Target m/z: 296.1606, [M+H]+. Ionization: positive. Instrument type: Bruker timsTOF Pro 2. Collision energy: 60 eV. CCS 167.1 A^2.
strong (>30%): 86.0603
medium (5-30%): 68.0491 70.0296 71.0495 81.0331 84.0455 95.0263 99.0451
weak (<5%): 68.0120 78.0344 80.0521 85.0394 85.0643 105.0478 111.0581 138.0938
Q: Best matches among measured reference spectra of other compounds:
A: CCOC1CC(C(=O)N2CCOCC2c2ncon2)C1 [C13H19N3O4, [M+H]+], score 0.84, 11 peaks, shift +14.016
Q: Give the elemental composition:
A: C14H21N3O4
Q: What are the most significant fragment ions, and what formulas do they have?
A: 86.0603 C4H8NO+; 81.0331 C5H5O+; 70.0296 C3H4NO+
Q: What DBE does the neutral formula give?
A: 6
Q: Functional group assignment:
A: amide, morpholine
Q: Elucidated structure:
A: CCOC1CC(C(=O)N2CCOCC2c2noc(C)n2)C1
Q: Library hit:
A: 4-(3-ethoxycyclobutanecarbonyl)-3-(5-methyl-1,2,4-oxadiazol-3-yl)morpholine
